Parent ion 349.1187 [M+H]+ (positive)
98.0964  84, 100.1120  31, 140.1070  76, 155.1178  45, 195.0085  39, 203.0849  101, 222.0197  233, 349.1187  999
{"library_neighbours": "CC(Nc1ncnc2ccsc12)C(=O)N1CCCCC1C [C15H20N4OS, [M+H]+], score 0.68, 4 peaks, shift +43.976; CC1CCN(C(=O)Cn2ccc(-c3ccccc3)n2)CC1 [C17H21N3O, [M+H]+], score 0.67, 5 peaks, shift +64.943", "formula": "C15H19F3N2O2S", "precursor_ion": "C15H20F3N2O2S+", "smiles": "O=C(CN=S(=O)(c1ccccc1)C(F)(F)F)N1CCCCCC1", "instrument": "Orbitrap ID-X", "collision_energy": "20% (normalized)"}
